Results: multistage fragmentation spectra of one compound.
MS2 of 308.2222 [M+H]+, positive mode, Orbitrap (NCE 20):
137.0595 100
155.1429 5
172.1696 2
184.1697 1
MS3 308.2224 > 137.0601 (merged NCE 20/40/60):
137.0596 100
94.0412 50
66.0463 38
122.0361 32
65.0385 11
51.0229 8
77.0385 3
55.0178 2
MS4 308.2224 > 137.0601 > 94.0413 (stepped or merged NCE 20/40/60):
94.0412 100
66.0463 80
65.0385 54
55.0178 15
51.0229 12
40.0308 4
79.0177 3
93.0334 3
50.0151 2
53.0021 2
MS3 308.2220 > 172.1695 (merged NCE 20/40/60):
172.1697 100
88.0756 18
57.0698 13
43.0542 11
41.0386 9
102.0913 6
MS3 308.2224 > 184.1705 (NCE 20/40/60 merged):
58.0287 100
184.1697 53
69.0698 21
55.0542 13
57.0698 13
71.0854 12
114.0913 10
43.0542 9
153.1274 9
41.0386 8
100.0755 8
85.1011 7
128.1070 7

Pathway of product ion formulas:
C18H30NO3+ -(C10H21NO)-> C8H9O2+ -(C2H3O)-> C6H6O+
C18H30NO3+ -(C8H8O2)-> C10H22NO+
C18H30NO3+ -(C7H8O2)-> C11H22NO+
1. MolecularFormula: C18H29NO3
2. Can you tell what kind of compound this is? Phenols
3. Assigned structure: CCCCCCCCCC(=O)NCc1ccc(O)c(OC)c1
4. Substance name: n-vanillyldecanamide
